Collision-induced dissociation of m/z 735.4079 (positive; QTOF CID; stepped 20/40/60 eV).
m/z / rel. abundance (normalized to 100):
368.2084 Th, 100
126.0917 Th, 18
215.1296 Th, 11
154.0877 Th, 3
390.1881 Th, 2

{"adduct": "[2M+H]+", "formula": "C20H25N5O2", "precursor_ion": "C40H51N10O4+", "fragments": "368.2084 C20H26N5O2+, 215.1296 C12H15N4+, 154.0877 C8H12NO2+, 126.0917 C7H12NO+", "smiles": "CCC(C(=O)N1CCn2c(Cc3ccccc3)nnc2C1)N1CCCC1=O"}
